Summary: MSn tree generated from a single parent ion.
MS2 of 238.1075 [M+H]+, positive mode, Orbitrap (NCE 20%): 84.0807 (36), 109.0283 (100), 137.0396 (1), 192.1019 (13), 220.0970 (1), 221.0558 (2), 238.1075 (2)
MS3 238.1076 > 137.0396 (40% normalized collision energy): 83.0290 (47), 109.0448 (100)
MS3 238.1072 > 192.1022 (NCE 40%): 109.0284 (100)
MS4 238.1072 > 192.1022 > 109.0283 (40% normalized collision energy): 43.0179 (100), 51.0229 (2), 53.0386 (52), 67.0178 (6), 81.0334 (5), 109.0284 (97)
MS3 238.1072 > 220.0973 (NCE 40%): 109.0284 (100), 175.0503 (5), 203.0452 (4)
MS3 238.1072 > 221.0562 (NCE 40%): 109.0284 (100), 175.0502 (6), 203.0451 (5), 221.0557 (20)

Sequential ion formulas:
C12H16NO4+ -(CH2O2)-> C11H14NO2+ -(C5H9N)-> C6H5O2+
C12H16NO4+ -(H2O)-> C12H14NO3+
Formula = C12H15NO4
Smiles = c1(C)occc1C(=O)NC1(C(=O)O)CCCC1
